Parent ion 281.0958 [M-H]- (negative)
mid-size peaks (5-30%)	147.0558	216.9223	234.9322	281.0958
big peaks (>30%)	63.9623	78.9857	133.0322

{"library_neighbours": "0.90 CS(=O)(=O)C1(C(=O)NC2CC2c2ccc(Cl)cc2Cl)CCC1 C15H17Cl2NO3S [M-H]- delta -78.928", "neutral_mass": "282.1038", "candidate_formulas": "C16H14F4 (-0.3 ppm), C14H11FN6 (+0.5 ppm), C10H16F2N2O5 (+1.2 ppm), C13H18N2O3S (-2.6 ppm); 15 CHNOPSFCl formulas within 5 ppm", "formula": "C13H18N2O3S", "groups": "amide; sulfone; pyridine", "name": "1-methanesulfonyl-N-[1-(pyridin-3-yl)ethyl]cyclobutane-1-carboxamide", "smiles": "CC(NC(=O)C1(S(C)(=O)=O)CCC1)c1cccnc1", "instrument": "Orbitrap ID-X", "collision_energy": "merged NCE 20/30/60"}
